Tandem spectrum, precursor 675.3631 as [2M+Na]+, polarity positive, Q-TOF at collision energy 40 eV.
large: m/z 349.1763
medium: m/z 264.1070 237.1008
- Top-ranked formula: C17H22N6O
- 2D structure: CCCn1nnnc1CN1CCCC(c2nc3ccccc3o2)C1
